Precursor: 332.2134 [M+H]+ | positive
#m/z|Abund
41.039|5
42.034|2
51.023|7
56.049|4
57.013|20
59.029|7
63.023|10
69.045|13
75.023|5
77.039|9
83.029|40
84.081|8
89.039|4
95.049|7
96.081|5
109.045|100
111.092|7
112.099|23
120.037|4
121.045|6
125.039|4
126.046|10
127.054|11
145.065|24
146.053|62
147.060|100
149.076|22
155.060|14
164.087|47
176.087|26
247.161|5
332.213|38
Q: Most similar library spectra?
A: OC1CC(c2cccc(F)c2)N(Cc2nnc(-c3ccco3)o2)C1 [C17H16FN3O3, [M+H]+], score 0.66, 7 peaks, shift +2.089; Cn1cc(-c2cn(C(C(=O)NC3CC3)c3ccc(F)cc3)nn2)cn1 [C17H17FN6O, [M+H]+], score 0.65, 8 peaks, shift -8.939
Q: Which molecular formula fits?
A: C19H26FN3O
Q: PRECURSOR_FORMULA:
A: C19H27FN3O+
Q: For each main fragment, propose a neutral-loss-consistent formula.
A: 147.060 C10H8F+, 146.053 C10H7F+, 109.045 C7H6F+
Q: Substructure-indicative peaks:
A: 109.045 = fluorobenzyl; 77.039 = phenyl
Q: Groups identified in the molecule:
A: amide; tertiary amine; benzene ring; pyrrolidine; aryl fluoride
Q: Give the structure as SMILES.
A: O=C(NC1CC1)C(c1ccc(F)cc1)N1CCC(N2CCCC2)C1
Q: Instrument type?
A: Orbitrap ID-X, MSn scans merged into one pseudo-MS2
Q: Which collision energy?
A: NCE 20/40/45/60 merged
